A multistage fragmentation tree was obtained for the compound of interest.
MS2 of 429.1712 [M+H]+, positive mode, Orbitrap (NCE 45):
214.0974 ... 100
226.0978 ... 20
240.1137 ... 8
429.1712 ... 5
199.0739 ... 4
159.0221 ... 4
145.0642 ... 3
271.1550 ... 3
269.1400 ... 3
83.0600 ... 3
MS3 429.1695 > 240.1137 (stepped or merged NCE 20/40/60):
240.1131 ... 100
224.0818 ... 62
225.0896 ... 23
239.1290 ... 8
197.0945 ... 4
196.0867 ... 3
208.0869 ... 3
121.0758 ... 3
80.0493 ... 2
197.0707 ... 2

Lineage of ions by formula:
C20H25N6O3S+ -(C6H11N3O2S)-> C14H14N3O+
{"formula": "C20H24N6O3S", "smiles": "COc1ccccc1-c1ccc(N2CC(N(C)S(=O)(=O)c3c(C)n[nH]c3C)C2)nn1"}
